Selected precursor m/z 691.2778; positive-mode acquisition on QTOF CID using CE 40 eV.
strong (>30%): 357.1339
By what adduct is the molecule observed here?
[2M+Na]+
Formula:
C16H19FN4O3
